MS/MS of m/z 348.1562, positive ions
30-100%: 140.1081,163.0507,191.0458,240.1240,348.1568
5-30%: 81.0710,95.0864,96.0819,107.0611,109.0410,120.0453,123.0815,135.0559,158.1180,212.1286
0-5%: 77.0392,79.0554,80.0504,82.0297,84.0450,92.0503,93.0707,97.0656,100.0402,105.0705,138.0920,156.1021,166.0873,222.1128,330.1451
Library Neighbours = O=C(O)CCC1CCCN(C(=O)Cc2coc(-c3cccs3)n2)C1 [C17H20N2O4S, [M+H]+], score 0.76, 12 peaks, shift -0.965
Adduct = [M+H]+
Formula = C17H21N3O5
Smiles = N1(C(=O)CCc2nc(-c3ccoc3)no2)CCCC(CCC(=O)O)C1
Instrument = Bruker timsTOF Pro 2
Collision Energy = 20/40/60 eV combined
Ccs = 182.9
